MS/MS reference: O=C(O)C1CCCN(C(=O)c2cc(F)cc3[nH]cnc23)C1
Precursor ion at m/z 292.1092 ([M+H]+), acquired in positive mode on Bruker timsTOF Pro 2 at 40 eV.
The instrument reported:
108.0250 3
135.0358 25 C7H4FN2+
163.0310 100 C8H4FN2O+
181.0413 3
